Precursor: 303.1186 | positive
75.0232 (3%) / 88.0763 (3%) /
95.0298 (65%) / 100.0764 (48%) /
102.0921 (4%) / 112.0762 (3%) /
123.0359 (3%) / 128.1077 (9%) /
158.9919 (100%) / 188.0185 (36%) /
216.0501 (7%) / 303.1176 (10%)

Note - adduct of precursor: [M+H]+
Formula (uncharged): C13H19FN2O3S
Peak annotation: 216.0501 C9H11FNO2S+, 188.0185 C7H7FNO2S+, 158.9919 C6H4FO2S+, 128.1077 C7H14NO+, 102.0921 C5H12NO+, 100.0764 C5H10NO+, 95.0298 C6H4F+, 88.0763 C4H10NO+
Rings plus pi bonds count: 5
Contained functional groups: tertiary amine; sulfonamide; benzene ring; morpholine; aryl fluoride
Report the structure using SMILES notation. O=S(=O)(NCCCN1CCOCC1)c1cccc(F)c1
Compound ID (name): 3-fluoro-N-[3-(morpholin-4-yl)propyl]benzene-1-sulfonamide
Which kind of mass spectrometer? Bruker timsTOF Pro 2
Collision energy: 40 eV
